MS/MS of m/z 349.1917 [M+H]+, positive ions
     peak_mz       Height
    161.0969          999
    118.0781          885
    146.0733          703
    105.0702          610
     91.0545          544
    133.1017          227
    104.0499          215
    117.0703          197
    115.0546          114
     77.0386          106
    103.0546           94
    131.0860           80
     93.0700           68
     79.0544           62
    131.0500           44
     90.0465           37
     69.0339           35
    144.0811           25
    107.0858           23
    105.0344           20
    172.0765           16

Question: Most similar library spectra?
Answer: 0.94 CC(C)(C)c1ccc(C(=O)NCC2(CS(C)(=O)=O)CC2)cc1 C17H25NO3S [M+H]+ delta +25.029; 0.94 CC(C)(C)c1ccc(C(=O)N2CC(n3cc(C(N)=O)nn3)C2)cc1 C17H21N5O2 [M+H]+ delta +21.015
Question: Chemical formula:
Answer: C22H24N2O2
Question: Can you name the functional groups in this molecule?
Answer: amide; benzene ring
Question: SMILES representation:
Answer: CC(C)(C)c1ccc(C(=O)NCCc2coc(-c3ccccc3)n2)cc1
Question: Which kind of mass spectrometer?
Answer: Bruker timsTOF Pro 2
Question: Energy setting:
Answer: 60 eV
Question: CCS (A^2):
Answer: 193.4
